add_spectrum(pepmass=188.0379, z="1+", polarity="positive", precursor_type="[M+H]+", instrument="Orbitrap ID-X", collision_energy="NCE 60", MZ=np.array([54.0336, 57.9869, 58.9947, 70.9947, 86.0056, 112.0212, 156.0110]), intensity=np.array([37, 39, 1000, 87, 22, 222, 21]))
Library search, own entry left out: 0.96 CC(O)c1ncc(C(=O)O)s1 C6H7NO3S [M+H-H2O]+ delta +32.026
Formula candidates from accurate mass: C7H9NO3S (+1.7 ppm), C5H11F2NS2 (+2.8 ppm), C7H7ClFN3 (-3.4 ppm); 5 CHNOPSFCl formulas within 5 ppm
Predicted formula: C7H9NO3S
Which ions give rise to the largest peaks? 112.0212 C5H6NS+
Annotated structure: COC(C)c1ncc(C(=O)O)s1
